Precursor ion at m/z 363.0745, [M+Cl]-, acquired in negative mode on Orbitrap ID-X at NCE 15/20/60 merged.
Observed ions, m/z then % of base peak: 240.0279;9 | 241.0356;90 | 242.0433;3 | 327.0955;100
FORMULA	C18H17FN2OS
SMILES	CC(=O)NCCSc1c(-c2ccc(F)cc2)[nH]c2ccccc12
